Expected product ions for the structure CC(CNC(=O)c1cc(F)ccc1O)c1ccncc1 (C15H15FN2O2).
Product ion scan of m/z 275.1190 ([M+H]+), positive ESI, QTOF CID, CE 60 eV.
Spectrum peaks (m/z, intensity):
77.0389: 10 C6H5+ | 79.0419: 11 C5H5N+ | 80.0496: 10 C5H6N+ | 83.0295: 6 C5H4F+ | 91.0549: 10 | 92.0502: 10 | 93.0581: 18 | 93.0707: 5 | 103.0547: 4 C8H7+ | 104.0504: 20 | 105.0580: 19 | 108.0814: 3 | 111.0247: 3 C6H4FO+ | 118.0661: 19 | 120.0818: 100 | 139.0203: 7 C7H4FO2+
Collision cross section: 163.4
